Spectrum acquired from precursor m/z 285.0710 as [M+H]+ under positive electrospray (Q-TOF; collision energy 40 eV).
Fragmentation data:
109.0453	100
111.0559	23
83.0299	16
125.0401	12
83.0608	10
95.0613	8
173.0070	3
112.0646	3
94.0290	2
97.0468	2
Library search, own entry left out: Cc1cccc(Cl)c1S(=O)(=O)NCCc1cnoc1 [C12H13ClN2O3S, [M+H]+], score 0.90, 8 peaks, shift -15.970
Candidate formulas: C12H13FN2O3S (+2.2 ppm), C10H18FO4PS (-3.6 ppm), C11H15ClF2O4 (+3.6 ppm); 46 CHNOPSFCl formulas within 10 ppm
Molecular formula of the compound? C12H13FN2O3S
Which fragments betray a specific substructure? 109.0453 = fluorobenzyl
Unsaturation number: 7
Molecular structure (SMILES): c1ccc(F)c(S(=O)(=O)NCCc2cnoc2)c1C
Library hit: 2-fluoro-6-methyl-N-[2-(1,2-oxazol-4-yl)ethyl]benzene-1-sulfonamide
